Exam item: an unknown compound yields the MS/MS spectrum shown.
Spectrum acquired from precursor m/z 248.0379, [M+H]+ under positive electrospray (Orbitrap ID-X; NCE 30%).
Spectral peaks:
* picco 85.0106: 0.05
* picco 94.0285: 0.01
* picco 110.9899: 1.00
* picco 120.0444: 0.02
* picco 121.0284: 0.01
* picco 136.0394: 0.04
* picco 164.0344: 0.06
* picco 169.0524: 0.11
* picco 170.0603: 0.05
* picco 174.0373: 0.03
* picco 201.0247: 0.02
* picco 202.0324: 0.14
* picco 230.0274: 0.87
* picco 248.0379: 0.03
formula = C12H9NO3S
groups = carboxylic acid, amide, benzene ring, thiophene
smiles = O=C(O)c1cccc(NC(=O)c2cccs2)c1
